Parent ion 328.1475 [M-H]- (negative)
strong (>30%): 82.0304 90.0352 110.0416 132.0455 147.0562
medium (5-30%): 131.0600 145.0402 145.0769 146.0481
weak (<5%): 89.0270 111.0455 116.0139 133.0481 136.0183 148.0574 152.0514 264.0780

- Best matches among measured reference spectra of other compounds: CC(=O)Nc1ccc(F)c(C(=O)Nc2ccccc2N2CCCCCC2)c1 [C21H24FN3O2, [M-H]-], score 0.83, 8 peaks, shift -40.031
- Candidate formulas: C13H23F4N3S (-0.3 ppm), C11H20FN9S (+0.4 ppm), C18H20FN3O2 (+2.5 ppm), C21H19N3O (+6.0 ppm), C17H28ClNOS (-9.8 ppm); 43 CHNOPSFCl formulas within 10 ppm
- Identify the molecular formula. C18H20FN3O2
- Fragment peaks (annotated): 147.0562 C8H7N2O-, 132.0455 C8H6NO-, 90.0352 C6H4N-
- 2D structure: c1(C)ccc(NC(=O)c2cc(NC(C)=O)ccc2F)c(NCC)c1
- What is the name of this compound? 5-acetamido-N-[2-(ethylamino)-4-methylphenyl]-2-fluorobenzamide
- MS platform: Bruker timsTOF Pro 2
- Collision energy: 60 eV
- Collision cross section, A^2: 188.0
